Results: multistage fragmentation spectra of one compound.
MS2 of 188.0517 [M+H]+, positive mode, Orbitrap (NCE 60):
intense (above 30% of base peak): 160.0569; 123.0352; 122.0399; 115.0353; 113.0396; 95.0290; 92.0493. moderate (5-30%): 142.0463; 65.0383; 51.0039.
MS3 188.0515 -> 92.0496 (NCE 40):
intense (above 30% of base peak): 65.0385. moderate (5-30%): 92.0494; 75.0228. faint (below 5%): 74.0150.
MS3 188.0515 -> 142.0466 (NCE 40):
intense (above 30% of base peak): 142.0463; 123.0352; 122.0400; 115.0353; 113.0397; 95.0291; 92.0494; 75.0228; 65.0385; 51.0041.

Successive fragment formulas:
C8H8F2NO2+ -(C2H2F2O2)-> C6H6N+
C8H8F2NO2+ -(CH2O2)-> C7H6F2N+
Empirical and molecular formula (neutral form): C8H7F2NO2. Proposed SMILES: Cc1cc(C(=O)O)ncc1C(F)F.
